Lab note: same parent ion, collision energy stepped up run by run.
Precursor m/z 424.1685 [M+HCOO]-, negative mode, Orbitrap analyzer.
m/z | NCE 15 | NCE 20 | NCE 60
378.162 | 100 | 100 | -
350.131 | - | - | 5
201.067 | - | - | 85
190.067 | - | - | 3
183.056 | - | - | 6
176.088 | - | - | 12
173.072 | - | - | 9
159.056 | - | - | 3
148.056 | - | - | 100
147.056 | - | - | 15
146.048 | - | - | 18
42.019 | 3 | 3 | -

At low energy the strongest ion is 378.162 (C22H21FN3O2-), but at high energy 148.056 (C9H7FN-) outgrows it.
1. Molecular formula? C22H22FN3O2
2. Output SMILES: O=C(CCCc1ccc2[nH]c(=O)[nH]c2c1)N1CC2(CCC2)c2c(F)cccc21
